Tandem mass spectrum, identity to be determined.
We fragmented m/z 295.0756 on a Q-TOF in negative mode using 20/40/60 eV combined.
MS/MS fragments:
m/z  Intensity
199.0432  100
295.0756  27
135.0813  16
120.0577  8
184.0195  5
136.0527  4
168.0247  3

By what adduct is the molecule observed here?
[M-H]-
Exact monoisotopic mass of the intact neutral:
296.0831
Ion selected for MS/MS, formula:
C13H15N2O4S-
What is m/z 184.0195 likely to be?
C8H8O3S-
Anyone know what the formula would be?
C13H16N2O4S
Identify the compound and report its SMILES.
COc1cc(C)c(S(=O)(=O)Nc2nocc2C)cc1C
Compound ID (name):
4-methoxy-2,5-dimethyl-N-(4-methyl-1,2-oxazol-3-yl)benzene-1-sulfonamide
